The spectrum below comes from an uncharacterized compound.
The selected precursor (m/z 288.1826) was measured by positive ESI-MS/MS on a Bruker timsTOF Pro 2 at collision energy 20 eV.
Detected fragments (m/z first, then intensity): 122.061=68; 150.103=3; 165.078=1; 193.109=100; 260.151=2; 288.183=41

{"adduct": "[M+H]+", "neutral_mass": "287.1746", "precursor_ion": "C15H22N5O+", "fragments": "193.109 C9H13N4O+; 150.103 C8H12N3+; 122.061 C7H8NO+", "formula": "C15H21N5O", "rdbe": "8", "groups": "amide", "smiles": "Cc1ccc(C(=O)NCc2nnc(C3CCC3)n2C)n1C"}
